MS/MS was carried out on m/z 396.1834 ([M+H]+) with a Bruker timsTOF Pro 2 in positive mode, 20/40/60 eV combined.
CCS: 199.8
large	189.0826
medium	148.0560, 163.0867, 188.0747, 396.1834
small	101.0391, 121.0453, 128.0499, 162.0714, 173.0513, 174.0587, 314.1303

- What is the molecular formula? C21H22FN5O2
- Structure, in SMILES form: Cn1ccnc1C(NC(=O)c1cc(N2CCOCC2)ccn1)c1ccccc1F
